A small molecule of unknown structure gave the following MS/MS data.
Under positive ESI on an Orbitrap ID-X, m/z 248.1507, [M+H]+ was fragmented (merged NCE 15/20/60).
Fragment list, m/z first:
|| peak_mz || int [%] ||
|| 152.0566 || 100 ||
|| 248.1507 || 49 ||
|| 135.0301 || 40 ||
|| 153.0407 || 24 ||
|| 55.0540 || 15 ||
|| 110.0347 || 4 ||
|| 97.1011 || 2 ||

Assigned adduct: [M+H]+. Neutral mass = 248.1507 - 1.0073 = 247.1434 Da.
Elemental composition C12H17N5O (+0.5 ppm, RDBE 7), picked from 3 formulas within 5 ppm.
Going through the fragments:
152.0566 C5H6N5O+, loss of C7H12
135.0301 C5H3N4O+, loss of C7H15N
55.0540 C4H7+, loss of C8H11N5O
Pieces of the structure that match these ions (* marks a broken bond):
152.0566 *Oc1nc(N)nc2nc[nH]c12
135.0301 *Oc1nc(*)nc2nc[nH]c12
Hence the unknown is Nc1nc(OCC2CCCCC2)c2[nH]cnc2n1, corresponding to C12H17N5O.
